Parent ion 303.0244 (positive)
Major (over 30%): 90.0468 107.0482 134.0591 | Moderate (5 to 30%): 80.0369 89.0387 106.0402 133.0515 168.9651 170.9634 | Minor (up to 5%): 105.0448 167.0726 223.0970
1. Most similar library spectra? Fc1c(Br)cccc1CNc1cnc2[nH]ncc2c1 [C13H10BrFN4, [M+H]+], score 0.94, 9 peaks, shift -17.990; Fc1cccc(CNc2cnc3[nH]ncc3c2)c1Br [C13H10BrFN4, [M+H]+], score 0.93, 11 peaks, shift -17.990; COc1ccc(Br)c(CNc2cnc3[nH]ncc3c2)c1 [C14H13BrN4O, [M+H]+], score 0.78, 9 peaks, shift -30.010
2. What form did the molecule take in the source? [M+H]+
3. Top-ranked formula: C13H11BrN4
4. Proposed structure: c1ccc(Br)c(CNc2cnc3[nH]ncc3c2)c1
5. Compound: N-[(2-bromophenyl)methyl]-1H-pyrazolo[3,4-b]pyridin-5-amine
6. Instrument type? Bruker timsTOF Pro 2
7. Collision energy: 60 eV
8. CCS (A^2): 160.8
